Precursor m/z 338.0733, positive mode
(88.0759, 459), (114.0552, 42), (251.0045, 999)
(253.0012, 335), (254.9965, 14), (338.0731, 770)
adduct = [M+H]+
formula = C15H16ClN3O2S
fragments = 251.0045 C11H8ClN2OS+, 114.0552 C5H8NO2+, 88.0759 C4H10NO+
groups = urea, benzene ring, morpholine, thiazole, aryl chloride
smiles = O=C(Nc1ncc(Cc2ccccc2Cl)s1)N1CCOCC1
instrument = Bruker timsTOF Pro 2
collision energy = 20 eV
ccs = 179.9
